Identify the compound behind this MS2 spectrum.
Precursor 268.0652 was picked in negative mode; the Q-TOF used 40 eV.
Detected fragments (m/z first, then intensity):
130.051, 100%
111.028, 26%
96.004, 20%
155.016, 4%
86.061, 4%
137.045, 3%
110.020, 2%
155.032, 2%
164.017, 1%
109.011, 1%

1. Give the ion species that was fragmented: [M-H]-
2. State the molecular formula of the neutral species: C12H15NO4S
3. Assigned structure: C1CN(C(=O)C(C)c2cccs2)C(C(=O)O)CO1
